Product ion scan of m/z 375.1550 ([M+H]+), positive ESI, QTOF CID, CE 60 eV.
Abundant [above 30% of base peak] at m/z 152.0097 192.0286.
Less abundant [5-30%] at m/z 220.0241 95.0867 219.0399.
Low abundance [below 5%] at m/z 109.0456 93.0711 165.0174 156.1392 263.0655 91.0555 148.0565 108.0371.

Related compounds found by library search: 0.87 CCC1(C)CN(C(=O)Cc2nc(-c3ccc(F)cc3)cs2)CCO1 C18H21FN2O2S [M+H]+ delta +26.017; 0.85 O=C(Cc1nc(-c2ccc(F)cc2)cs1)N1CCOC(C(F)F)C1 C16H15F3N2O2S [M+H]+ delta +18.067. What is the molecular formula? C20H23FN2O2S. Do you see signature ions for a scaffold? 109.0456 = fluorobenzyl. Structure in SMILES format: O=C(Cc1nc(-c2ccc(F)cc2)cs1)N1CCOC2(CCCCC2)C1.
